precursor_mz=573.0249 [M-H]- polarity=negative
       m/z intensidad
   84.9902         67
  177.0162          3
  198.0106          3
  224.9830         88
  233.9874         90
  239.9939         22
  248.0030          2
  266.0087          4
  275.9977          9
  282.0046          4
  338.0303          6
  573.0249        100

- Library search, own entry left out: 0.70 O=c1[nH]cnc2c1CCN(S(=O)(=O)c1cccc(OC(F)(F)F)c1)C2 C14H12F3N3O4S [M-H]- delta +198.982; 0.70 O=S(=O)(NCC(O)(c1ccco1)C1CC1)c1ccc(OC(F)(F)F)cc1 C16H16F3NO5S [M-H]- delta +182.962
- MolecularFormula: C24H19Cl2F3N2O5S
- For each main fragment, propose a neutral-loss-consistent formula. 282.0046 C12H6F2NO3S-; 84.9902 CF3O-
- Canonical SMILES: O1CC(NS(=O)(=O)c2ccc(OC(F)(F)F)cc2)C(O)C(n2c3ccc(Cl)cc3c3cc(Cl)ccc32)C1
- Identify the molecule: Anticancer agent 7
- Instrument: Orbitrap ID-X
- CE: stepped or merged NCE 20/45/60
